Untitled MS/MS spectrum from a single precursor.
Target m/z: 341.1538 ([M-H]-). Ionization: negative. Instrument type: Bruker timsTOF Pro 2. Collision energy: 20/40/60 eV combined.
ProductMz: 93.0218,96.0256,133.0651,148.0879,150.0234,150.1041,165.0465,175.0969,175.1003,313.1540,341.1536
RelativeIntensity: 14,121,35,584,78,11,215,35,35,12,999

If [M-H]- is correct, the neutral compound is 341.1538 + 1.0073 = 342.1611 Da.
Of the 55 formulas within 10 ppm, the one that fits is C17H19FN6O (+1.9 ppm, RDBE 11).
Breaking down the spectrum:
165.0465 C8H6FN2O-, loss of C9H12N4
96.0256 C5H3FN-, loss of C12H15N5O
Best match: CC(NC(=O)c1cc(C(C)(C)C)n2ncnc2n1)c1cncc(F)c1 [C17H19FN6O]
